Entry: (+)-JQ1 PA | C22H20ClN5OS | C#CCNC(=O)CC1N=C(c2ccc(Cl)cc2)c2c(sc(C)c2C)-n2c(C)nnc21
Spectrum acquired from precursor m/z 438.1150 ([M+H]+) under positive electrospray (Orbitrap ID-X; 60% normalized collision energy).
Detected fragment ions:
strong (>30%): 218.075 [C11H12N3S+] 238.056 273.026 289.057 [C15H14ClN2S+] 341.063 [C17H14ClN4S+]
medium (5-30%): 138.994 150.037 177.048 [C9H9N2S+] 204.059 [C10H10N3S+] 246.014 [C13H9ClNS+] 246.070 [C12H12N3OS+] 258.002 272.029 [C15H11ClNS+] 274.046 [C15H13ClNS+] 291.036 300.035 314.052 [C16H13ClN3S+] 327.039 342.070 [C19H17ClNOS+] 355.078 [C18H16ClN4S+]
